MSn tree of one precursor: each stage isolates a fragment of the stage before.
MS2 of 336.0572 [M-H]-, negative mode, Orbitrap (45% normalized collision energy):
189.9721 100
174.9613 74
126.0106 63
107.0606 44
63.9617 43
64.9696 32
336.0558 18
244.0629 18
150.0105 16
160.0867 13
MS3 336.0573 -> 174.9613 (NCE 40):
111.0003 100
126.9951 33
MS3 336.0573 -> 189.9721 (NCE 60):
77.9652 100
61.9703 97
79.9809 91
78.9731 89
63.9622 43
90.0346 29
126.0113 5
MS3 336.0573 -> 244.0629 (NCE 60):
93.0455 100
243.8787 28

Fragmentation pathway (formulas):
C15H15ClN3O2S- -(C9H10N2)-> C6H5ClNO2S-
{"formula": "C15H16ClN3O2S", "smiles": "O=S(=O)(NC1CCN(c2ccccn2)C1)c1cccc(Cl)c1"}
